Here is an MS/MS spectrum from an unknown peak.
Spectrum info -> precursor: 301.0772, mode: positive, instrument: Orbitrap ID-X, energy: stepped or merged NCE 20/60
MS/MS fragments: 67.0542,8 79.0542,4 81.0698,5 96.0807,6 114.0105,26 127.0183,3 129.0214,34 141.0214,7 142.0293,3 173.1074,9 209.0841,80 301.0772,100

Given [M+H]+, one obtains M = 301.0772 - 1.0073 = 300.0699 Da.
Accurate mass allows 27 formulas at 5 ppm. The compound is C13H17ClN2O2S (0.0 ppm, 6 rings plus double bonds).
Diagnostic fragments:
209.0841 C11H14ClN2+, loss of C2H4O2S
173.1074 C11H13N2+, loss of C2H5ClO2S
141.0214 C6H6ClN2+, loss of C7H12O2S
129.0214 C5H6ClN2+, loss of C8H12O2S
114.0105 C5H5ClN+, loss of C8H13NO2S
96.0807 C6H10N+, loss of C7H8ClNO2S
81.0698 C6H9+, loss of C7H9ClN2O2S
79.0542 C6H7+, loss of C7H11ClN2O2S
67.0542 C5H7+, loss of C8H11ClN2O2S
Which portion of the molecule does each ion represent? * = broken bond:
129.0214 *N(*)c1ccncc1Cl
114.0105 *c1ccncc1Cl
Best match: O=S1(=O)CCC2(CCCN(c3ccncc3Cl)C2)C1 [C13H17ClN2O2S]
